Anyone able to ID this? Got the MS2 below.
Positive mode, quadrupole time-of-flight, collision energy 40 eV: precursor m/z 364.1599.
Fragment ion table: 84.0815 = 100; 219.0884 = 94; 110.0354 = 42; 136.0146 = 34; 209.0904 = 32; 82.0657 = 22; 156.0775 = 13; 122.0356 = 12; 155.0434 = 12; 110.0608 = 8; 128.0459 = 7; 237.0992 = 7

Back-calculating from [M+H]+, 364.1599 - 1.0073 yields a neutral mass of 363.1526 Da.
Entry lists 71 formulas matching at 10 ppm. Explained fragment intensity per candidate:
C14H20F3N5O3 +2.2 ppm, 100%
C12H22F5N5S +2.8 ppm, 100%
C16H21N5O5 -4.5 ppm, 100%
Coverage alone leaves C14H20F3N5O3 and C16H21N5O5 tied. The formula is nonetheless C14H20F3N5O3 (+2.2 ppm, RDBE 6).
Taking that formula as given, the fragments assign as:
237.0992 C10H13N4O3+, loss of C4H8F3N
209.0904 C8H12F3N2O+, loss of C6H9N3O2
155.0434 C4H6F3N2O+, loss of C10H15N3O2
136.0146 C5H2N3O2+, loss of C9H19F3N2O
128.0459 C4H6N3O2+, loss of C10H15F3N2O
110.0354 C4H4N3O+, loss of C10H17F3N2O2
84.0815 C5H10N+, loss of C9H11F3N4O3; tetrahydropyridinium (piperidine type)
82.0657 C5H8N+, loss of C9H13F3N4O3
Everything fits ethyl 3-imino-2-{1-[(2,2,2-trifluoroethyl)carbamoyl]piperidin-4-yl}-2,3-dihydro-1H-pyrazole-4-carboxylate, C14H20F3N5O3, SMILES CCOC(=O)c1c[nH]n(C2CCN(C(=O)NCC(F)(F)F)CC2)c1=N.
Stereoisomers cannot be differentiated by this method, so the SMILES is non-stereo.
